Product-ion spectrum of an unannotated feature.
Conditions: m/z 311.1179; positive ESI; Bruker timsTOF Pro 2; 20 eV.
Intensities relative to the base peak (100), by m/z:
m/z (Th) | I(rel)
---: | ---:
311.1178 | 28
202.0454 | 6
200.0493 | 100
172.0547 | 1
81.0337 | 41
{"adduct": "[M+H]+", "neutral_mass": "310.1100", "precursor_ion": "C13H19N4O3S+", "fragments": "200.0493 C7H10N3O2S+, 81.0337 C5H5O+", "formula": "C13H18N4O3S", "rdbe": "7", "groups": "amide, methoxy, thioether, furan", "name": "N-[(furan-2-yl)methyl]-2-{[4-(2-methoxyethyl)-4H-1,2,4-triazol-3-yl]sulfanyl}-N-methylacetamide", "smiles": "COCCn1cnnc1SCC(=O)N(C)Cc1ccco1"}
